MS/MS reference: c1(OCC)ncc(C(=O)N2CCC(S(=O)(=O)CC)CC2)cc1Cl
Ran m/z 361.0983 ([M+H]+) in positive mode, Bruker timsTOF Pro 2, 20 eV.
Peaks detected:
- DOMINANT [above 30% of base peak]: 184.0167 [C8H7ClNO2+] 361.0993 [C15H22ClN2O4S+]
- INTERMEDIATE [5-30%]: 155.9853 [C6H3ClNO2+] 333.0675 [C13H18ClN2O4S+]
- MINOR [below 5%]: 178.0900 [C7H16NO2S+]
Ion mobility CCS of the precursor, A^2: 182.4
